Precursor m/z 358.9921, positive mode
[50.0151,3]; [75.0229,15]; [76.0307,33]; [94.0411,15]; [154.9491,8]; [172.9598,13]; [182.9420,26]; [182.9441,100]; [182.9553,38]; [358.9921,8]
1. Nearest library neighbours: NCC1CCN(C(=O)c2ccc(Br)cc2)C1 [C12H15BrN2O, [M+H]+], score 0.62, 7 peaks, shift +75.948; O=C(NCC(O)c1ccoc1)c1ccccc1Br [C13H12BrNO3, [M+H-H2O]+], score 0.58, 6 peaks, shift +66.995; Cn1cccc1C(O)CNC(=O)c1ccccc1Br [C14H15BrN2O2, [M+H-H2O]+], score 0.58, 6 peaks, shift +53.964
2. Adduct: [M+H]+
3. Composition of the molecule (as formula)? C17H11BrO4
4. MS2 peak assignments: 182.9441 C7H4BrO+; 172.9598 C6H6BrO+; 94.0411 C6H6O+; 76.0307 C6H4+; 75.0229 C6H3+
5. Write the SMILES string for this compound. c12ccc(OC(=O)c3ccccc3Br)cc1c(C)cc(=O)o2
6. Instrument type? Orbitrap ID-X, MSn scans merged into one pseudo-MS2
7. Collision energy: stepped or merged NCE 20/30/40/60
